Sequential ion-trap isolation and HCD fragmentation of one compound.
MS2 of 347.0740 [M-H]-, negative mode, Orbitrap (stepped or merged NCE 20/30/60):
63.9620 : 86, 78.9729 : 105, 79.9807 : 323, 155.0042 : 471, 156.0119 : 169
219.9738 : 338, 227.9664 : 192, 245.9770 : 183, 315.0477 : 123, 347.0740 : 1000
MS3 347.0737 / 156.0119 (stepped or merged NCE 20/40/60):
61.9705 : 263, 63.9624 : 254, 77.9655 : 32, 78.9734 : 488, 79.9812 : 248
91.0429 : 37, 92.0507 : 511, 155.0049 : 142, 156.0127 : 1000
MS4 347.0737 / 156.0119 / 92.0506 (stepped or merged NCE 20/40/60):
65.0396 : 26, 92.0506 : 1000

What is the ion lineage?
C13H19N2O5S2-, minus C7H13NO3S gives C6H6NO2S-, minus O2S gives C6H6N-
Question: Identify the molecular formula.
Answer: C13H20N2O5S2
Question: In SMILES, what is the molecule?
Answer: COC1CC(NS(=O)(=O)c2cccc(S(N)(=O)=O)c2)C1(C)C
